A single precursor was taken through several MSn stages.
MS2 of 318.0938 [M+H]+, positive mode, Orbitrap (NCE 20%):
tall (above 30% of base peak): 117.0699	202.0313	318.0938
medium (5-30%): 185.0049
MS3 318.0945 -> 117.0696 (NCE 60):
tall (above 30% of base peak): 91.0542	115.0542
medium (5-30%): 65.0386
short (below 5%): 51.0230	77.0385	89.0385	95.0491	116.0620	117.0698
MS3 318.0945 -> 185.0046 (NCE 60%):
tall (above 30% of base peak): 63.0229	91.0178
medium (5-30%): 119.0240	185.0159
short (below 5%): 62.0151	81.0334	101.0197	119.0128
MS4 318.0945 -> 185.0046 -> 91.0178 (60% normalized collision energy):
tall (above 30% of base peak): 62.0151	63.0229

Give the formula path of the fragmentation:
C17H14F2NO3+ -(C8H5F2NO3)-> C9H9+
C17H14F2NO3+ -(C9H11N)-> C8H3F2O3+ -(C2F2O2)-> C6H3O+
1. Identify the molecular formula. C17H13F2NO3
2. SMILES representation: O=C(NC1Cc2ccccc2C1)c1ccc2c(c1)OC(F)(F)O2
